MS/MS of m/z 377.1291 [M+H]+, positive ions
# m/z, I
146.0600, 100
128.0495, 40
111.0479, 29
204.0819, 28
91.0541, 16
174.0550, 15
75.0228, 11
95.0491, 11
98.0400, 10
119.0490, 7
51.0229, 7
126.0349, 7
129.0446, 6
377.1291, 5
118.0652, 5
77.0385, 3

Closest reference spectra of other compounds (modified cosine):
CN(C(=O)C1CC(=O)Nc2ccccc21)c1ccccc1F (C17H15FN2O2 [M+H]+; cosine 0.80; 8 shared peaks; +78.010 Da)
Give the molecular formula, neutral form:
C22H17FN2O3
Is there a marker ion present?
91.0541 = benzyl/tropylium
Proposed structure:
c12ccccc1NC(=O)CC2C(=O)Nc1c(F)cccc1Oc1ccccc1
Which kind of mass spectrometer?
Orbitrap ID-X, MSn scans merged into one pseudo-MS2
Energy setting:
NCE 15/20/40/60 merged
